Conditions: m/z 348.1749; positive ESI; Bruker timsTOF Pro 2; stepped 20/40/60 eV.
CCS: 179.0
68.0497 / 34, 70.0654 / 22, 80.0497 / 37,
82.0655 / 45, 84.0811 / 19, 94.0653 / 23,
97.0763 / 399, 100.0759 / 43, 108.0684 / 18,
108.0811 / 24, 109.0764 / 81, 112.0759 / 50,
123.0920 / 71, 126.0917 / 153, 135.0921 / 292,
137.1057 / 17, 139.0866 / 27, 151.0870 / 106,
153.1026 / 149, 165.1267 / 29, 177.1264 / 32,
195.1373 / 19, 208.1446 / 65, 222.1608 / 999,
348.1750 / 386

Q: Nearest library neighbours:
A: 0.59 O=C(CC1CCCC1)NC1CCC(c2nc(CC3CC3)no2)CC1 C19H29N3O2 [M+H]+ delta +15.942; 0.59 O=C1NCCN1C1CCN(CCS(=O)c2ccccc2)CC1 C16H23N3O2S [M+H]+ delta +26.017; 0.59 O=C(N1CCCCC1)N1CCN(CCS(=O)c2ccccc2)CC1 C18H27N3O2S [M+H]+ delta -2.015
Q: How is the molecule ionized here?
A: [M+H]+
Q: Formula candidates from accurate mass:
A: C26H21N (+0.6 ppm), C16H19F2N7 (+1.8 ppm), C18H25N3O2S (+2.5 ppm), C10H21F4N7O2 (-4.8 ppm); 50 CHNOPSFCl formulas within 10 ppm
Q: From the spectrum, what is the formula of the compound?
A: C18H25N3O2S
Q: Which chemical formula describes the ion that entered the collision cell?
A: C18H26N3O2S+
Q: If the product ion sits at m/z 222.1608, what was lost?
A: C6H6OS
Q: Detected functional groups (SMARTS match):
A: tertiary amine, benzene ring, morpholine, pyrazole
Q: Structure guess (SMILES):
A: Cc1cc(C)n(CC2CN(CCS(=O)c3ccccc3)CCO2)n1
Q: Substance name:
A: 4-[2-(benzenesulfinyl)ethyl]-2-[(3,5-dimethyl-1H-pyrazol-1-yl)methyl]morpholine
